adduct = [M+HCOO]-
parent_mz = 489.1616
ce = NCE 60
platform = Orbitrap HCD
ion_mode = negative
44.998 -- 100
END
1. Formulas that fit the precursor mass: C20H19F3N8O (0.0 ppm), C23H29N2O3PS (-0.6 ppm), C30H21FN2O (-0.9 ppm), C19H24ClF3N6O (-4.1 ppm); 114 CHNOPSFCl formulas within 5 ppm
2. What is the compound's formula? C20H19F3N8O
3. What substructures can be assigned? amide; benzene ring; pyrazole; trifluoromethyl
4. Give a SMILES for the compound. Cn1nc(C(=O)N2CCCN(c3ccc4nnc(C(F)(F)F)n4n3)CC2)c2ccccc21
